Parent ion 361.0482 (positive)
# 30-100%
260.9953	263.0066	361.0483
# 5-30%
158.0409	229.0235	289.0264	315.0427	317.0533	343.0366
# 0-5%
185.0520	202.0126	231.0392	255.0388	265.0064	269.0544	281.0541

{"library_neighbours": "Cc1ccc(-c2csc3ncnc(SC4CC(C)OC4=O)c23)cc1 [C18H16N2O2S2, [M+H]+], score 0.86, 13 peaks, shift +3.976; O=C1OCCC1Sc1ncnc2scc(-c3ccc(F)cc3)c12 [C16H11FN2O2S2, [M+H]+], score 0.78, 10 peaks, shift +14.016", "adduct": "[M+H]+", "formula": "C17H13FN2O2S2", "fragments": "315.0427 C16H12FN2S2+, 260.9953 C12H6FN2S2+, 229.0235 C12H6FN2S+", "smiles": "CC1CC(Sc2ncnc3scc(-c4ccc(F)cc4)c23)C(=O)O1", "instrument": "Bruker timsTOF Pro 2", "collision_energy": "20/40/60 eV combined", "ccs": "175.6"}
